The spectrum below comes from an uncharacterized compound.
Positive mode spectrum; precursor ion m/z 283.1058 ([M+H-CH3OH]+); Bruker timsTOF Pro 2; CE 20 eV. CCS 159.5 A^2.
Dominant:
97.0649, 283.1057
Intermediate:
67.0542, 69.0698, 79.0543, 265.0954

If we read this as [M+H-CH3OH]+, the neutral should be 283.1058 + 31.0189 = 314.1247 Da.
formula_candidates=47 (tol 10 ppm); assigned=C15H17F3N2O2; error=+1.7 ppm; rdbe=7
Key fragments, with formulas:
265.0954 C14H12F3N2+, loss of water (H2O)
97.0649 C6H9O+, loss of C8H5F3N2
79.0543 C6H7+, loss of C8H7F3N2O
69.0698 C5H9+, loss of C9H5F3N2O
67.0542 C5H7+, loss of C9H7F3N2O
Substructures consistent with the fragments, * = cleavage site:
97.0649 *CC1(*)CCOCC1
Compound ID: 3-{[(4-methoxyoxan-4-yl)methyl]amino}-4-(trifluoromethyl)benzonitrile; molecular formula C15H17F3N2O2; SMILES COC1(CNc2cc(C#N)ccc2C(F)(F)F)CCOCC1
